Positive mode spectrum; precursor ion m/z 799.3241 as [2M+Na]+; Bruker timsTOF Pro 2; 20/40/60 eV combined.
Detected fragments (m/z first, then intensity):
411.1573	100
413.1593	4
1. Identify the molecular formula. C20H25ClN4O2
